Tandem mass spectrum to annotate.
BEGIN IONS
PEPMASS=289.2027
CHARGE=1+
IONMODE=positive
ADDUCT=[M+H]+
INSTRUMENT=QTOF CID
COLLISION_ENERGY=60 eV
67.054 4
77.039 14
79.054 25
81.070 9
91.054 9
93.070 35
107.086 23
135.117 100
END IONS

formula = C16H24N4O
smiles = CN(Cc1ncnn1C)C(=O)C12CC3CC(CC(C3)C1)C2
